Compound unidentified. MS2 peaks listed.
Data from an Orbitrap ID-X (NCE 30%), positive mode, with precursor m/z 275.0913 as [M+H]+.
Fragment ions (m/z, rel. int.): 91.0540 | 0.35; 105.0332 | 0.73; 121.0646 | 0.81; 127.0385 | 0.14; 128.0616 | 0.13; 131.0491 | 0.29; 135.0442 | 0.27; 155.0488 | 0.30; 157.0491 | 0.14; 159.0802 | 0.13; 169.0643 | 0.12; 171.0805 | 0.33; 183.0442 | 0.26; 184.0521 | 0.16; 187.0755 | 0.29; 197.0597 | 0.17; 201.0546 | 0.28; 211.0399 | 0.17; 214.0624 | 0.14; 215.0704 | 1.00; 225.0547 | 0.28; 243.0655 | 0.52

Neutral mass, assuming [M+H]+: 275.0913 - 1.0073 = 274.0840 Da.
Candidate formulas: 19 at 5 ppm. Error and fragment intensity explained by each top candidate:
C15H14O5 -0.4 ppm, 94%
C10H15ClN4O3 +2.8 ppm, 84%
C8H14N6O3S -2.9 ppm, 90%
C9H15N4O4P +3.4 ppm, 91%
Rather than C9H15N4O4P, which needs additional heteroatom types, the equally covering C15H14O5 is selected (-0.4 ppm, RDBE 9).
Here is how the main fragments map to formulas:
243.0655 C14H11O4+, loss of methanol (CH4O)
215.0704 C13H11O3+, loss of C2H4O2
171.0805 C12H11O+, loss of C3H4O4
155.0488 C11H7O+, loss of C4H8O4
121.0646 C8H9O+, loss of C7H6O4
105.0332 C7H5O+, loss of C8H10O4
91.0540 C7H7+, loss of C8H8O5; benzyl/tropylium
Bond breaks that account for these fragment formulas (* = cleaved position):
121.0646 *C1OC1c1ccccc1
105.0332 *OC(*)c1ccccc1
91.0540 *C(*)c1ccccc1
The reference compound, COC1=CC(=O)OC1=C(OC)C1OC1c1ccccc1, has the formula C15H14O5.
Assigned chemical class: Dihydrofurans / Furanones
